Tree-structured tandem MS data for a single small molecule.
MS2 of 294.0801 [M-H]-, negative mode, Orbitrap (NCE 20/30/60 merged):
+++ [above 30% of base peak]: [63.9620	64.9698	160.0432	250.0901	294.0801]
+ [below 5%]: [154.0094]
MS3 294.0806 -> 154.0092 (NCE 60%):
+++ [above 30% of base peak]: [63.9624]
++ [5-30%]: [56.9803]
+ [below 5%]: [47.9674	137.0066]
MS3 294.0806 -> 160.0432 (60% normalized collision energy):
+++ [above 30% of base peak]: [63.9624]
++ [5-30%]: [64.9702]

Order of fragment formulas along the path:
C14H16NO4S- -(C7H10NO2)-> C7H6O2S-
C14H16NO4S- -(C8H6O2)-> C6H10NO2S-
Candidate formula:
C14H17NO4S
Structure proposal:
c1(C(=O)O)cc(S(=O)(=O)N2CC3CCC2C3)ccc1C
